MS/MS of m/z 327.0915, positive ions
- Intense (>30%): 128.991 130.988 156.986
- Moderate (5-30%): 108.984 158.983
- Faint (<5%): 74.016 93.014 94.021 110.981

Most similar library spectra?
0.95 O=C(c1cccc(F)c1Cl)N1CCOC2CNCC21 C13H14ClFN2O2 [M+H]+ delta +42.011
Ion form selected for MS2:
[M+H]+
Which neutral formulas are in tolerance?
C10H13F3N4O5 (+1.3 ppm), C15H16ClFN2O3 (+2.7 ppm), C15H19ClN2O2S (-4.1 ppm), C10H18F4O5S (+9.6 ppm); 83 CHNOPSFCl formulas within 10 ppm
What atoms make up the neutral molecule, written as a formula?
C15H16ClFN2O3
Annotate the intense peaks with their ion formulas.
156.986 C7H3ClFO+; 128.991 C6H3ClF+; 108.984 C6H2Cl+; 74.016 C6H2+
How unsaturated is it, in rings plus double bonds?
8
Any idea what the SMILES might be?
O=C1OCCC1N1CCN(C(=O)c2ccc(F)cc2Cl)CC1
Which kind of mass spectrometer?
Bruker timsTOF Pro 2
Energy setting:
60 eV
CCS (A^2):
174.3
